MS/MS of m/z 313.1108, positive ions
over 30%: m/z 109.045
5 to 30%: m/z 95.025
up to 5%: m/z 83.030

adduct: [M+H]+
candidate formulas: C15H20O5S (+1.2 ppm), C16H13FN4O2 (+4.1 ppm), C13H14F6N2 (-8.3 ppm), C9H10F2N10O (+9.0 ppm); 51 CHNOPSFCl formulas within 10 ppm
formula: C16H13FN4O2
fragments: 109.045 C7H6F+
groups: amide, benzene ring, pyridine, imidazole, aryl fluoride
smiles: O=C(Nc1cccn(Cc2ccc(F)cc2)c1=O)c1cnc[nH]1
instrument: Bruker timsTOF Pro 2
collision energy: 40 eV
ccs: 172.0
